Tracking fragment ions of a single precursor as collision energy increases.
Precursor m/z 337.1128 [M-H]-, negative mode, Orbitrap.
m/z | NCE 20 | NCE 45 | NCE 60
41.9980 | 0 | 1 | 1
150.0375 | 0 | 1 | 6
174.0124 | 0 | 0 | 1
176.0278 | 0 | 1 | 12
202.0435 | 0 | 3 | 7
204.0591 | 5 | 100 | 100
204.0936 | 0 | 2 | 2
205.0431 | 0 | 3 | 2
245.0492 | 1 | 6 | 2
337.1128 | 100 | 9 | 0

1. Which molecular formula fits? C18H18N4OS
2. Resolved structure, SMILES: Cc1ccccc1C(=O)NNc1ncnc2sc3c(c12)CCCC3
3. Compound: 2-methyl-N'-(5,6,7,8-tetrahydro[1]benzothieno[2,3-d]pyrimidin-4-yl)benzohydrazide
